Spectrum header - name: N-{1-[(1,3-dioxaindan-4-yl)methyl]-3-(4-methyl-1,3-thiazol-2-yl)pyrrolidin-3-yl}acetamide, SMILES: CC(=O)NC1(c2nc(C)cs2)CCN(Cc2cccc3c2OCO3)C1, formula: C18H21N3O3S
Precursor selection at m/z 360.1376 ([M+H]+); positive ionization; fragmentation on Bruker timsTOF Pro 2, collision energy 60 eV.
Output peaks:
> m/z = 77.0401 | ab = 36 | ion = C6H5+
> m/z = 79.0558 | ab = 16 | ion = C6H7+
> m/z = 105.0346 | ab = 19 | ion = C7H5O+
> m/z = 135.0448 | ab = 100 | ion = C8H7O2+
> m/z = 138.0379 | ab = 3 | ion = C7H8NS+
> m/z = 165.0489 | ab = 3 | ion = C8H9N2S+
